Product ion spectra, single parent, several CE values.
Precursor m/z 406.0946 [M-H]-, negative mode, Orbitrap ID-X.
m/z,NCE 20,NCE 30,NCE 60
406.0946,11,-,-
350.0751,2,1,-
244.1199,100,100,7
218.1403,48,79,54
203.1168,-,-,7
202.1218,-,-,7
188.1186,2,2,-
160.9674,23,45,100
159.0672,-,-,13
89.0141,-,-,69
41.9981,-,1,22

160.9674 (C5H3Cl2N2-) becomes the base peak at high energy, while 244.1199 (C12H14N5O-) holds that role at low energy.
Write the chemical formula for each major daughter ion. 244.1199 C12H14N5O-; 218.1403 C11H16N5-; 160.9674 C5H3Cl2N2-; 159.0672 C8H7N4-; 89.0141 C5HN2-; 41.9981 CNO-
Molecular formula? C17H19Cl2N7O
Output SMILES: Cc1nn(C)c2nc(NNC(=O)Nc3cc(Cl)nc(Cl)c3)cc(C(C)C)c12
